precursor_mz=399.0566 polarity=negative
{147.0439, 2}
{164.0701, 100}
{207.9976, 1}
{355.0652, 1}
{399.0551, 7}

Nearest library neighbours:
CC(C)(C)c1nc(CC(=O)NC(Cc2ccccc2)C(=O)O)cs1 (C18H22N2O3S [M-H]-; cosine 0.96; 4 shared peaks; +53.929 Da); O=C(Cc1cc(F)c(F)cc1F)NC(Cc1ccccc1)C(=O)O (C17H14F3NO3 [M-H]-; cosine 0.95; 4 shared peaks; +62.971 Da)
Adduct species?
[M-H]-
Formula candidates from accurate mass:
C20H17ClN2O3S (-2.4 ppm), C19H14F5O2P (-3.2 ppm), C13H17FO13 (-3.6 ppm), C11H24ClF2N2O3PS2 (+4.1 ppm); 124 CHNOPSFCl formulas within 5 ppm
Formula:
C20H17ClN2O3S
Ring/double-bond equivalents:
13
Identify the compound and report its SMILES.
O=C(Cc1csc(-c2ccc(Cl)cc2)n1)NC(Cc1ccccc1)C(=O)O
Instrument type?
Orbitrap ID-X
CE:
NCE 20%
